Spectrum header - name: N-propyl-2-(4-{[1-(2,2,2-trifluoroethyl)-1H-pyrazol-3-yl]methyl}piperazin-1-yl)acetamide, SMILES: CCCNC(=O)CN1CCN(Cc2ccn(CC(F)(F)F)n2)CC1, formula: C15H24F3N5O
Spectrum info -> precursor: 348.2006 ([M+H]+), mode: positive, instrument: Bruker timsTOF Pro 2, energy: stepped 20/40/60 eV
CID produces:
strong (>30%): 348.2013 [C15H25F3N5O+] 98.0844 [C5H10N2+] 261.1328 [C11H16F3N4+] 163.0486 [C6H6F3N2+]
medium (5-30%): 97.0767 [C5H9N2+]
weak (<5%): 83.0613 [C4H7N2+] 246.1095 218.0907 [C9H11F3N3+] 177.0643 [C7H8F3N2+] 110.0220 94.0533
Collision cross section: 177.9
